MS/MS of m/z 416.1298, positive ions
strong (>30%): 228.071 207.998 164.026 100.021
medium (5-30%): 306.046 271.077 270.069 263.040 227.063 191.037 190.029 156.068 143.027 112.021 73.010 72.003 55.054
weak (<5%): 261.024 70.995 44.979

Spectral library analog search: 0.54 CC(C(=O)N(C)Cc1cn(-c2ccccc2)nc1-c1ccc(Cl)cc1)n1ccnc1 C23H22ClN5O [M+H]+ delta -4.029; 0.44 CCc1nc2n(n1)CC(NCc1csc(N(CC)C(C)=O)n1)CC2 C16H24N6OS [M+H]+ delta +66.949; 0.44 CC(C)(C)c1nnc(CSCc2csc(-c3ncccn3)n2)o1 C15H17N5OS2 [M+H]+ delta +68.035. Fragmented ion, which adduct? [M+H]+. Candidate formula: C20H22ClN5OS. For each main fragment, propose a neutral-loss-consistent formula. 143.027 C5H7N2OS+, 100.021 C4H6NS+, 55.054 C4H7+. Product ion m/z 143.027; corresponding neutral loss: C15H16ClN3. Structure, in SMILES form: Cc1nc(-c2nnn(-c3ccc(Cl)cc3)c2C)sc1C(=O)NC1CCCCC1. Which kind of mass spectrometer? Orbitrap ID-X. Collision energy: 60% (normalized).
